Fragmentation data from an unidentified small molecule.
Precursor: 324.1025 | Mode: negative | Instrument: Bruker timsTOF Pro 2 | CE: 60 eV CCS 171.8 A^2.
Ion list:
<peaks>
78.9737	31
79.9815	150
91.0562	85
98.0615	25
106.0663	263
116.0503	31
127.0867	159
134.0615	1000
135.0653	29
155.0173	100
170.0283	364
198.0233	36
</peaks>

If [M-H]- is correct, the neutral compound is 324.1025 + 1.0073 = 325.1098 Da.
Accurate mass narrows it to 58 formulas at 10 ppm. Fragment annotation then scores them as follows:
C14H19N3O4S +0.5 ppm, 100%
C13H17FN5O2P -1.9 ppm, 99%
C11H20FN3O5S -3.1 ppm, 99%
C9H20ClN7O2S +3.1 ppm, 99%
Parsimony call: C14H19N3O4S (+0.5 ppm, RDBE 7) beats C13H17FN5O2P, which covers the fragments equally but needs more heteroatom kinds.
Peak-by-peak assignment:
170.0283 C7H8NO2S-, loss of C7H10N2O2
155.0173 C7H7O2S-, loss of C7H11N3O2
134.0615 C8H8NO-, loss of C6H10N2O3S
127.0867 C6H11N2O-, loss of C8H7NO3S
106.0663 C7H8N-, loss of C7H10N2O4S
91.0562 C7H7-, loss of C7H11N3O4S
79.9815 H2NO2S-, loss of C14H16N2O2
Substructure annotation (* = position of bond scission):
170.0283 *NS(=O)(=O)c1ccc(C)c(*)c1
155.0173 *c1cc(S(*)(=O)=O)ccc1C
134.0615 *c1ccc(C)c(C(N)=O)c1
127.0867 *NC1CCCCNC1=O
Hence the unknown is Cc1ccc(S(=O)(=O)NC2CCCCNC2=O)cc1C(N)=O, corresponding to C14H19N3O4S.
